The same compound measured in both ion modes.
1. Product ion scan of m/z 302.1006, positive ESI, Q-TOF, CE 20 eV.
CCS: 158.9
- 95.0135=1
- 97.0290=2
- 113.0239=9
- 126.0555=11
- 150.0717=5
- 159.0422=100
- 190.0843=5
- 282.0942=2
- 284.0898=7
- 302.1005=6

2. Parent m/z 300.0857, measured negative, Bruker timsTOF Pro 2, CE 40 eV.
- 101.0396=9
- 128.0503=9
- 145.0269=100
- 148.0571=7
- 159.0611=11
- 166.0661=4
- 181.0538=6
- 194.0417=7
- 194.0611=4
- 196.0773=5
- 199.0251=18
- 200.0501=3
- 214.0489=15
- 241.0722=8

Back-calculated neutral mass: 301.0933 from 302.1006 as [M+H]+; 301.0930 from 300.0857 as [M-H]-.
Question: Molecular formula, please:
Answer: C14H14F3NO3
Question: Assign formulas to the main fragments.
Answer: from the [M-H]- precursor, 214.0489 C10H7F3NO-; 199.0251 C9H4F3NO-; 145.0269 C7H4F3-; 128.0503 C9H6N-; 101.0396 C8H5-
Question: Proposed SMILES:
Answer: CN(Cc1ccccc1C(F)(F)F)C(=O)C1(C(=O)O)CC1
